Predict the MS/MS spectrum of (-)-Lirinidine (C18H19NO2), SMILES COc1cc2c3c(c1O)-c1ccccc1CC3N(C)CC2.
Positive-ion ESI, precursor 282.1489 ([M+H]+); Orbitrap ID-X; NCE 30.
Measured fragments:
HIGH (above 30% of base peak): 251.1065	219.0805. LOW (below 5%): 282.1489	236.0831	191.0855.
